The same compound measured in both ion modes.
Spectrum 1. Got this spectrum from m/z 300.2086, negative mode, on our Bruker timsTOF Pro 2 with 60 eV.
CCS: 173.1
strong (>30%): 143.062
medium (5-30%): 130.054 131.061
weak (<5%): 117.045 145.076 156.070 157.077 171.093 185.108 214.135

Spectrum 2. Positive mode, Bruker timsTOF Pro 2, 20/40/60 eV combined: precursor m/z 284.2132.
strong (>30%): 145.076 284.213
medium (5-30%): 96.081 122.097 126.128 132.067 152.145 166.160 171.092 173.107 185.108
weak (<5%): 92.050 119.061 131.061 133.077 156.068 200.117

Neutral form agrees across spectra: 301.2159 from 300.2086 as [M-H]-; 301.2165 from 284.2132 as [M+H-H2O]+.
Q: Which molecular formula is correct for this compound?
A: C18H27N3O
Q: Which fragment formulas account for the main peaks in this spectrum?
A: from the [M+H-H2O]+ precursor, 173.107 C11H13N2+; 171.092 C11H11N2+; 145.076 C9H9N2+; 126.128 C8H16N+; 122.097 C8H12N+
Q: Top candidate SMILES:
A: CCC(O)(CC)CN1CCCC(c2nc3ccccc3[nH]2)C1
